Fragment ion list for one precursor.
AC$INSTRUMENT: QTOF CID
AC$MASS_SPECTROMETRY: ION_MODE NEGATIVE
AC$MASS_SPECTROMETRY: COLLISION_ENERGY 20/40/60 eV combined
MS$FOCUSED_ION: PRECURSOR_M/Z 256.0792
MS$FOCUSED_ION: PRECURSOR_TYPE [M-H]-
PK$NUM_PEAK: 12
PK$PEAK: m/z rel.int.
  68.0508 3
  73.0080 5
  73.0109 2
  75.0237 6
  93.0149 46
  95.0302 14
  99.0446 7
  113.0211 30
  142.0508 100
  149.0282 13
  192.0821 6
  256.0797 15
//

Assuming [M-H]-, what neutral mass results? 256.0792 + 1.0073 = 257.0865 Da.
Accurate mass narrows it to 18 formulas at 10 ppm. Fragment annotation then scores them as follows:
C12H13F2NO3 +0.5 ppm, 100%
C6H14F2N5O2P +4.5 ppm, 76%
C8H20NO4PS +5.5 ppm, 70%
C7H16FN3O4S +7.5 ppm, 70%
Given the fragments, C12H13F2NO3 is the most plausible formula (+0.5 ppm; RDBE 6).
Fragments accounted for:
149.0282 C8H4FNO-, loss of C4H8FO2
142.0508 C6H8NO3-, loss of C6H4F2
113.0211 C6H3F2-, loss of C6H9NO3
99.0446 C5H7O2-, loss of C7H5F2NO
95.0302 C6H4F-, loss of C6H8FNO3
93.0149 C6H2F-, loss of C6H10FNO3
75.0237 C6H3-, loss of C6H9F2NO3
Proposed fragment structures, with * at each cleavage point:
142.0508 *C(=O)NC(C(=O)O)C(C)C
113.0211 *c1c(F)cccc1F
99.0446 *C(C(=O)O)C(C)C
Final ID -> CC(C)C(NC(=O)c1c(F)cccc1F)C(=O)O | C12H13F2NO3
